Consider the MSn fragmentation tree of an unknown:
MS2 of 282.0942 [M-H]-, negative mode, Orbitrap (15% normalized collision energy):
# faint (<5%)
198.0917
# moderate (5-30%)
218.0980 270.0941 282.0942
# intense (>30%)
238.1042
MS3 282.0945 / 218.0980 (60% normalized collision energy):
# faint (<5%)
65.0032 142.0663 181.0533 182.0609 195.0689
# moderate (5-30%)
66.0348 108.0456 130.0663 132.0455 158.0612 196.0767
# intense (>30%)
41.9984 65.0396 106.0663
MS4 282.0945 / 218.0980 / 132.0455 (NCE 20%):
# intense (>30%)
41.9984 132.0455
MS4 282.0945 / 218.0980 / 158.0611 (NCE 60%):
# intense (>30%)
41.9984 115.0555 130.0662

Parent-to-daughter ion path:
C14H14F2NO3-, minus CHFO2 gives C13H13FNO-, minus C5H7F gives C8H6NO-
C14H14F2NO3-, minus CHFO2 gives C13H13FNO-, minus C3H5F gives C10H8NO-
Q: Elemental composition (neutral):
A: C14H15F2NO3
Q: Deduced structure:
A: CC(F)(F)C1(C(=O)Nc2cccc(CC(=O)O)c2)CC1
